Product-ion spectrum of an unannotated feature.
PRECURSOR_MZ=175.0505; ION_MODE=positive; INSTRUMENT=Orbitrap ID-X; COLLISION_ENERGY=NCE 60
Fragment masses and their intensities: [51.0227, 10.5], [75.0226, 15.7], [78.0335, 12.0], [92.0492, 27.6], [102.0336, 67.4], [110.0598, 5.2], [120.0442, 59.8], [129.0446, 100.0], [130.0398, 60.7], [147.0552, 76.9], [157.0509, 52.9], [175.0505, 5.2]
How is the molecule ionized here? [M+H]+. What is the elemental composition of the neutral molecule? C9H6N2O2. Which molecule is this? quinoxaline-5-carboxylic acid. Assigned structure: O=C(O)c1cccc2nccnc12.
